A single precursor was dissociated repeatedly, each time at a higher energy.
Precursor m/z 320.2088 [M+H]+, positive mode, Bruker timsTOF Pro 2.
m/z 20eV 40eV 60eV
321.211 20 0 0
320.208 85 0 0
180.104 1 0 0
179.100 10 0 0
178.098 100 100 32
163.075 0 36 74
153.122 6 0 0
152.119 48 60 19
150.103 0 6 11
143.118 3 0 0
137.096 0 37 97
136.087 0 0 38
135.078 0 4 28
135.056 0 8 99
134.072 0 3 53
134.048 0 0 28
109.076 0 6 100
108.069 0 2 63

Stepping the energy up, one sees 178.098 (C9H12N3O+) lose its lead to 109.076 (C6H9N2+).
{"fragments": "178.098 C9H12N3O+, 152.119 C8H14N3+, 150.103 C8H12N3+, 136.087 C7H10N3+, 135.056 C7H7N2O+, 134.072 C7H8N3+, 109.076 C6H9N2+, 108.069 C6H8N2+", "formula": "C16H25N5O2", "smiles": "Cc1ccc(NC(=O)NCCC2CC(=O)N(C)C2)c(N(C)C)n1", "name": "1-[2-(dimethylamino)-6-methylpyridin-3-yl]-3-[2-(1-methyl-5-oxopyrrolidin-3-yl)ethyl]urea"}
